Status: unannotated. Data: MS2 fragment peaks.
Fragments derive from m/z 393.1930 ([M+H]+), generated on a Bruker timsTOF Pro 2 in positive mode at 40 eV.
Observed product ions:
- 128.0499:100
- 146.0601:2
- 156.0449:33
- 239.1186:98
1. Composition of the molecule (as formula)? C22H24N4O3
2. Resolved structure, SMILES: O=C(c1ccc2ccccc2n1)N1CCCCC1c1nnc(C2CCOCC2)o1
